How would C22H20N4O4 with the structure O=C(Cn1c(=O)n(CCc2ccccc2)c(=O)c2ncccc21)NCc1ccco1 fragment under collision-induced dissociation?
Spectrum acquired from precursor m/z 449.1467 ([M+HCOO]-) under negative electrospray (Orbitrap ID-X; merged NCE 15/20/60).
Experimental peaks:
above 30% of base peak: 162.030	403.140. 5-30%: 41.998	44.998	133.040	146.035	148.051	176.046	256.072	266.093	280.108. below 5%: 93.045.
